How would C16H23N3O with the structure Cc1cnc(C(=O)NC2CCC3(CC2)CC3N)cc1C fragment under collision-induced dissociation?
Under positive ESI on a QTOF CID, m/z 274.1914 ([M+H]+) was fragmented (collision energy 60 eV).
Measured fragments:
**Large, > 30 %** 106.0650 [C7H8N+],77.0388 [C6H5+],79.0544 [C6H7+],124.1126 [C8H14N+]
**Medium, 5–30 %** 96.0813 [C6H10N+],82.0659 [C5H8N+],81.0700 [C6H9+],80.0491 [C5H6N+],95.0853 [C7H11+]
**Small, ≤ 5 %** 107.0624 [C6H7N2+],95.0721 [C6H9N+],67.0545 [C5H7+],91.0545 [C7H7+],65.0370 [C5H5+],78.0344 [C5H4N+]
